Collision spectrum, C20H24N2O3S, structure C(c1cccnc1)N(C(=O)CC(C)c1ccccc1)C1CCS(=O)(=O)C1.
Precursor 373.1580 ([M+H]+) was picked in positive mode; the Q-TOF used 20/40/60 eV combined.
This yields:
77.0389 <4> 79.0547 <4> 91.0546 <6> 92.0499 <33> 94.0655 <8> 103.0547 <4> 105.0703 <67> 107.0620 <2> 118.0735 <4> 227.0851 <42>
373.1591 <100>
